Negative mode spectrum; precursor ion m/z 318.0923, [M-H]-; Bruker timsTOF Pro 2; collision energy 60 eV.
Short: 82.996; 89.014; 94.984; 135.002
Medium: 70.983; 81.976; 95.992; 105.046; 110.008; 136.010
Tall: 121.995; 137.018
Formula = C15H17N3O3S
Smiles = Cc1cn2cc(C(=O)N3CC(C(=O)O)C(C4CC4)C3)sc2n1
Name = rac-(3R,4R)-4-cyclopropyl-1-{6-methylimidazo[2,1-b][1,3]thiazole-2-carbonyl}pyrrolidine-3-carboxylic acid
